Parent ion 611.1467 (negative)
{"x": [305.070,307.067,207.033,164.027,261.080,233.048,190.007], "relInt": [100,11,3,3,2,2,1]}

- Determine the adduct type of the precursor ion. [2M-H]-
- Exact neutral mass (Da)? 306.0771
- Anyone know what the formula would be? C15H15ClN2O3
- Fragment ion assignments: 305.070 C15H14ClN2O3-
- What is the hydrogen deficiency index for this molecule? 9
- Connectivity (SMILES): O=C(Cc1c[nH]c2ccc(Cl)cc12)NC1CC(C(=O)O)C1
- Instrument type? Bruker timsTOF Pro 2
- Which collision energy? stepped 20/40/60 eV
- CCS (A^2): 241.8
